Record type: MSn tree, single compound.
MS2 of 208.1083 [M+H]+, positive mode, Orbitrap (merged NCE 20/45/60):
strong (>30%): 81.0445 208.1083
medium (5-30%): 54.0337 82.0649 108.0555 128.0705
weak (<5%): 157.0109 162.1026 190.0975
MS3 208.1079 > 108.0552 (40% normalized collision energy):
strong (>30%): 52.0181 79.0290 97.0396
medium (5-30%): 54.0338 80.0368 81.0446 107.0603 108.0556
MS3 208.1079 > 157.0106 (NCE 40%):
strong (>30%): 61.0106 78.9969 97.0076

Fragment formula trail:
C10H14N3O2+ -(C5H8O2)-> C5H6N3+
Formula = C10H13N3O2
Smiles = O=C(O)C1CCN(c2cnccn2)CC1
